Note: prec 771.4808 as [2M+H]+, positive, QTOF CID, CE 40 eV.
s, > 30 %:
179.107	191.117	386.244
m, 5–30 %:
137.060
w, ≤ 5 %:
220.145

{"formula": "C22H31N3O3", "fragments": "386.244 C22H32N3O3+, 191.117 C11H15N2O+, 179.107 C11H15O2+, 137.060 C8H9O2+", "smiles": "COc1cc(CNC(=O)c2cnn(C3CCCCC3)c2C)ccc1OC(C)C"}
